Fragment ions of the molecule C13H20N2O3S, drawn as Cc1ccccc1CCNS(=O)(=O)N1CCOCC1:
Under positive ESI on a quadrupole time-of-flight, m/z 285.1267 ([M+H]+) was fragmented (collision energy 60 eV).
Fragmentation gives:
77.0394; 25 "C6H5+"
79.0548; 5 "C6H7+"
91.0549; 100 "C7H7+"
93.0703; 7 "C7H9+"
102.0467; 2 "C8H6+"
103.0548; 28 "C8H7+"
104.0625; 25 "C8H8+"
115.0547; 19 "C9H7+"
116.0621; 3 "C9H8+"
117.0706; 42 "C9H9+"
119.0860; 28 "C9H11+"
CCS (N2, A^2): 152.6
